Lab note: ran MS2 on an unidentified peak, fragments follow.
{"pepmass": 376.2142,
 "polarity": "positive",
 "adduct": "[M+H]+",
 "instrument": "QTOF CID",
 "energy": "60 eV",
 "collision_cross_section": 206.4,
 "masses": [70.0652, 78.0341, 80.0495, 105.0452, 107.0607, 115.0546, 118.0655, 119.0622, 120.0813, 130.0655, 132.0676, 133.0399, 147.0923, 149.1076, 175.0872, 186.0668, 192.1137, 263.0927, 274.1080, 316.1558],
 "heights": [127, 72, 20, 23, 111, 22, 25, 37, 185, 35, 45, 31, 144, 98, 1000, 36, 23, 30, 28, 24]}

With [M+H]+ as the ion type, we get M = 376.2142 - 1.0073 = 375.2069.
Mass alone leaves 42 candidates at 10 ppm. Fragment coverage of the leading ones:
C19H26FN5O2 -0.3 ppm, 94%
C20H30N3O2P -1.7 ppm, 94%
C22H25N5O +2.7 ppm, 95%
best_formula=C22H25N5O ppm_error=+2.7 rdbe=13
Main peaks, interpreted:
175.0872 C10H11N2O+, loss of C12H15N3
149.1076 C9H13N2+, loss of C13H13N3O
147.0923 C9H11N2+, loss of C13H15N3O
132.0676 C8H8N2+, loss of C14H18N3O
107.0607 C6H7N2+, loss of C16H19N3O
78.0341 C5H4N+, loss of C17H22N4O
70.0652 C4H8N+, loss of C18H18N4O; pyrrolinium (proline/pyrrolidine immonium)
Putative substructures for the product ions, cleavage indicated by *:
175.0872 *C(=O)c1ccc(N2CCCC2)nc1
149.1076 *c1ccc(N2CCCC2)nc1
147.0923 *c1ccc(N2CCCC2)nc1
107.0607 *c1cc(*)n(C(C)C)n1
Candidate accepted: c1cccc(-c2cc(NC(=O)c3ccc(N4CCCC4)nc3)n(C(C)C)n2)c1, C22H25N5O.
